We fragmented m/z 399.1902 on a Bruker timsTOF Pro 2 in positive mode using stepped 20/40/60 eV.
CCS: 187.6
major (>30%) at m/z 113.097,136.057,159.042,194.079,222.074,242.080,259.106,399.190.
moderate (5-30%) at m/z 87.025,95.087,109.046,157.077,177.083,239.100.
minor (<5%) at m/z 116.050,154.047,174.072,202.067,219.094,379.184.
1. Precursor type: [M+H]+
2. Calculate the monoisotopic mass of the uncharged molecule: 398.1817
3. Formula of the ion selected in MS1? C20H26F3N2O3+
4. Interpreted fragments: 242.080 C12H11F3NO+, 159.042 C8H6F3+, 113.097 C7H13O+
5. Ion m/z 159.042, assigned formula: C8H6F3+
6. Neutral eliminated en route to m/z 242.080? C8H15NO2
7. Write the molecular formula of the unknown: C20H25F3N2O3
8. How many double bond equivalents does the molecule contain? 8
9. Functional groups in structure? amide; lactam; benzene ring; trifluoromethyl
10. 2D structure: CCC1(C(=O)NC2CC(=O)N(Cc3ccccc3C(F)(F)F)C2)CCOCC1
11. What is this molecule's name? 4-ethyl-N-(5-oxo-1-{[2-(trifluoromethyl)phenyl]methyl}pyrrolidin-3-yl)oxane-4-carboxamide
